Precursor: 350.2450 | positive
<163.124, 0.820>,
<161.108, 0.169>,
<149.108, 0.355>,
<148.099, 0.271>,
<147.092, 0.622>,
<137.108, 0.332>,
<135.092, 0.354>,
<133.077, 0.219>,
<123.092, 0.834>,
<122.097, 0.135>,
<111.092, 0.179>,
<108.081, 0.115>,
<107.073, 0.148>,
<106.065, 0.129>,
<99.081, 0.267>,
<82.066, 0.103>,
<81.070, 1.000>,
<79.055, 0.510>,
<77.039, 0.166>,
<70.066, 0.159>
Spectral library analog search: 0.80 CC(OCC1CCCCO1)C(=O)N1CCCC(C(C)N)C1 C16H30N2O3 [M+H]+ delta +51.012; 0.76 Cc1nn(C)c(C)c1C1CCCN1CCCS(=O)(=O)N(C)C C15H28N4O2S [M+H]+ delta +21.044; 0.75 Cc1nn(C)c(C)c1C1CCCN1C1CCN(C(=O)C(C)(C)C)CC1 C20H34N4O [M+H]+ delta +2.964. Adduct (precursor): [M+H]+. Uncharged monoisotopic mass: 349.2365. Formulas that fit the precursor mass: C19H31N3O3 (+3.4 ppm), C17H28FN7 (-3.7 ppm), C19H31F4N (-4.4 ppm), C13H32N7O2P (+6.3 ppm); 16 CHNOPSFCl formulas within 10 ppm. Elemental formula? C19H31N3O3. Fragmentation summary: 163.124 C10H15N2+, 149.108 C9H13N2+, 147.092 C9H11N2+, 137.108 C8H13N2+, 135.092 C8H11N2+, 123.092 C7H11N2+, 81.070 C6H9+, 79.055 C6H7+. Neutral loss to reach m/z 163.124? C9H17NO3. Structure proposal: Cc1nn(C)c(C)c1C1CCCN1C(=O)C(C)OCC1CCCCO1. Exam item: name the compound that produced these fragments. 2-[(oxan-2-yl)methoxy]-1-[2-(1,3,5-trimethyl-1H-pyrazol-4-yl)pyrrolidin-1-yl]propan-1-one. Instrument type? Bruker timsTOF Pro 2. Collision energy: 60 eV. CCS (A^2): 184.1.
